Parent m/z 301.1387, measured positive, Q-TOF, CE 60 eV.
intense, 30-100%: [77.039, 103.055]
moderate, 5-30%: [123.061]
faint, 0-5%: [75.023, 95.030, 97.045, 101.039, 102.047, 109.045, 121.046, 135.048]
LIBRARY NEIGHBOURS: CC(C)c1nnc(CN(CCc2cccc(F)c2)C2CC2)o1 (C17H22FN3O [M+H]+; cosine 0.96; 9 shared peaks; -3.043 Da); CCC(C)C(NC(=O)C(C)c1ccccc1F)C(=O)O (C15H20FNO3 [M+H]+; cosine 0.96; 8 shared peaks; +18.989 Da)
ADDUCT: [M+H]+
CANDIDATE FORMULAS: C14H21FN2O2S (+2.2 ppm), C9H16N8O4 (+6.6 ppm), C14H18F2N2O3 (+9.6 ppm); 35 CHNOPSFCl formulas within 10 ppm
FORMULA: C14H21FN2O2S
FRAGMENTS: 123.061 C8H8F+; 102.047 C8H6+; 77.039 C6H5+
SMILES: CS(=O)(=O)NC1CCN(CCc2ccccc2F)CC1
NAME: N-{1-[2-(2-fluorophenyl)ethyl]piperidin-4-yl}methanesulfonamide
